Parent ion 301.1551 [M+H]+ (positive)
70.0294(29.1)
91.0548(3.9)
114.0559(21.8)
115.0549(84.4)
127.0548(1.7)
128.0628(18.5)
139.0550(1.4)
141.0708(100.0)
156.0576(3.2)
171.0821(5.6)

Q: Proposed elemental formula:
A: C17H20N2O3
Q: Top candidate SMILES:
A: c1cccc2ccc(OC)c(CNC(=O)N3CCOCC3)c12
Q: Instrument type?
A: Bruker timsTOF Pro 2
Q: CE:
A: 60 eV
Q: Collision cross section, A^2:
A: 170.2
